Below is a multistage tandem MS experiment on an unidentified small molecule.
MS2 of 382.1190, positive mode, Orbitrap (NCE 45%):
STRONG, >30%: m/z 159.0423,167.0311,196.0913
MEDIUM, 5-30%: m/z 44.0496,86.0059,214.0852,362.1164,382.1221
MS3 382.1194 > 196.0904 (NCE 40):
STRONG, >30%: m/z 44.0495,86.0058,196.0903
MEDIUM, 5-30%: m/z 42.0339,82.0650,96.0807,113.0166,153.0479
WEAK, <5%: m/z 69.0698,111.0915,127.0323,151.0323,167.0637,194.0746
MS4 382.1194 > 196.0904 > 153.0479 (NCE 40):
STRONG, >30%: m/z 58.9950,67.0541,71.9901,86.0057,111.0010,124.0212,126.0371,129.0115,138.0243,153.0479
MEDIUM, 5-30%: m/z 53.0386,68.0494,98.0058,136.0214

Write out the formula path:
C18H19F3N3OS+ -(C9H5F3O)-> C9H14N3S+ -(C2H5N)-> C7H9N2S+
1. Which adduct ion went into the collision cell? [M+H]+
2. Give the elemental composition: C18H18F3N3OS
3. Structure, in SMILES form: C(=O)(Cc1ccc(C(F)(F)F)cc1)N1CC2CN(c3nccs3)CC2C1
